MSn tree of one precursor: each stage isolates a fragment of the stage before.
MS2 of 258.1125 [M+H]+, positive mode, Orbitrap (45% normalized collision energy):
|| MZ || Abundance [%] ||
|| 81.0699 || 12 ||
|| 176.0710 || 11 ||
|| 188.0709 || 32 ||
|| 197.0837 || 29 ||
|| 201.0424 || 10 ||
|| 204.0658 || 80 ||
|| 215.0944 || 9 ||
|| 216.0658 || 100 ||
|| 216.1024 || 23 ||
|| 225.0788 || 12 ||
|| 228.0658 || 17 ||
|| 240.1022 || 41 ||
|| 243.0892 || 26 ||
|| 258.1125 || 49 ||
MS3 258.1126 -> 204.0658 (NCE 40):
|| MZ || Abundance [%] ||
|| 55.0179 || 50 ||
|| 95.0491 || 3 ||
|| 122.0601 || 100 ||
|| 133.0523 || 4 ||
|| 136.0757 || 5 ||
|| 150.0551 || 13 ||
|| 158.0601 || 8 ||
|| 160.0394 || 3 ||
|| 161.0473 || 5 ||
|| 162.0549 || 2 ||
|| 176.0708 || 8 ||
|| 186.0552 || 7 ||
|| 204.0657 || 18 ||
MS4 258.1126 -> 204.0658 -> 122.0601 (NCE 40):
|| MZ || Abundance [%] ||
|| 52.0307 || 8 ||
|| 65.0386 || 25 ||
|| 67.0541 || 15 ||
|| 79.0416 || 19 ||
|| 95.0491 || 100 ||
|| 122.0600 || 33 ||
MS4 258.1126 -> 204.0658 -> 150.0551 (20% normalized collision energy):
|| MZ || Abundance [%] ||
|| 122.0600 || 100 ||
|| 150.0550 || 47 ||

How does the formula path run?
C15H16NO3+ -(C4H6)-> C11H10NO3+ -(C3H2O)-> C8H8NO2+
Q: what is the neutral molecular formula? C15H15NO3. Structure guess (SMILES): COc1ccc2[nH]c(=O)c3c(c2c1)OC(C)(C)C=C3. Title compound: Haplamine. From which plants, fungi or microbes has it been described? Haplophyllum acutifolium, Haplophyllum villosum and others.
